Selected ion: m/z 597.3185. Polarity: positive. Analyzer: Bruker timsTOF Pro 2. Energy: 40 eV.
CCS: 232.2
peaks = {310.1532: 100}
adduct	[2M+Na]+
neutral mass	287.1634
formula	C16H21N3O2
fragments	310.1532 C16H21N3NaO2+
